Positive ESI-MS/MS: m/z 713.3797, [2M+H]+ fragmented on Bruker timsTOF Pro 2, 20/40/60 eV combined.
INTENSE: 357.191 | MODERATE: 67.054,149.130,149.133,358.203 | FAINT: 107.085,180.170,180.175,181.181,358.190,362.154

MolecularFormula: C19H24N4O3
Equivalents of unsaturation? 10
Structure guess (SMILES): CN(CC12CC3CC(CC(C3)C1)C2)C(=O)Cn1c(=O)[nH]cc(C#N)c1=O
